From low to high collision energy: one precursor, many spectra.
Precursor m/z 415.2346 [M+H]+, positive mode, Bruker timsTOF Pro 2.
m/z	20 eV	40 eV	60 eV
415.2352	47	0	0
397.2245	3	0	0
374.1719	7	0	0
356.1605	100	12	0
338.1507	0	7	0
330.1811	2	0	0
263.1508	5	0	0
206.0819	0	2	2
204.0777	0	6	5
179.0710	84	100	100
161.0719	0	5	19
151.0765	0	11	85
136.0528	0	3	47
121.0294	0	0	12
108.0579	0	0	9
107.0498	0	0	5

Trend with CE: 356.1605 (C19H22N3O4+) dominant early, 179.0710 (C10H11O3+) dominant late.
- Main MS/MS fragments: 356.1605 C19H22N3O4+, 179.0710 C10H11O3+, 161.0719 C9H9N2O+, 151.0765 C9H11O2+
- Which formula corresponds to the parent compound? C22H30N4O4
- SMILES: COc1cc(C)c(C(=O)NCC2CCn3ncc(C(=O)NC(C)C)c3C2)cc1OC
